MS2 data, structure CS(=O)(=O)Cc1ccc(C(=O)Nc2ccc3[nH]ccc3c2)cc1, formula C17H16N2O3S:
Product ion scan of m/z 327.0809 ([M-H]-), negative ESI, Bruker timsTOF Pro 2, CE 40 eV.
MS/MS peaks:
130.054 100 C8H6N2-
249.103 11 C16H13N2O-
78.986 8 CH3O2S-
248.096 8 C16H12N2O-
157.041 8 C9H5N2O-
263.082 4
263.120 3
Ion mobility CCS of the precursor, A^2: 169.8
